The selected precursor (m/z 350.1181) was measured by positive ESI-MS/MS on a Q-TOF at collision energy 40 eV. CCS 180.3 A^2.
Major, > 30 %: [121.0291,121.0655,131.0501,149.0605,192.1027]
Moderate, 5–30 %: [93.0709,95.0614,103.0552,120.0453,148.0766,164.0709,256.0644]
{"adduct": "[M+H]+", "precursor_ion": "C16H20N3O4S+", "formula": "C16H19N3O4S", "rdbe": "9", "groups": "amide; aniline nitrogen; sulfonamide; benzene ring; pyridine", "smiles": "c1(NS(=O)(=O)CCNC(=O)c2ccccc2OCC)ccccn1"}
